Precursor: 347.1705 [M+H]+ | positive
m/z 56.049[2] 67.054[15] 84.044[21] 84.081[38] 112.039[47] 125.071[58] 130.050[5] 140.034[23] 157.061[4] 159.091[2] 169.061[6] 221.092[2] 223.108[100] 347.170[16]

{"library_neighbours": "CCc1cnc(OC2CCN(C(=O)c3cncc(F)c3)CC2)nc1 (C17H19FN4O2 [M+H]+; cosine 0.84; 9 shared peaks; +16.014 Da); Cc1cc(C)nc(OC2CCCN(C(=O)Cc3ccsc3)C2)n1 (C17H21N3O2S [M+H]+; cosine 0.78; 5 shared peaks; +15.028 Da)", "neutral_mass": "346.1641", "candidate_formulas": "C17H30O3S2 (-1.2 ppm), C17H22N4O4 (-2.5 ppm), C16H25F2N2O2P (+3.0 ppm); 27 CHNOPSFCl formulas within 5 ppm", "formula": "C17H22N4O4", "diagnostic_ions": "84.081 = tetrahydropyridinium (piperidine type)", "smiles": "c1nc(OC2CCN(C(=O)CN3C(=O)CCC3=O)CC2)ncc1CC", "instrument": "Orbitrap ID-X", "collision_energy": "merged NCE 20/30/60"}
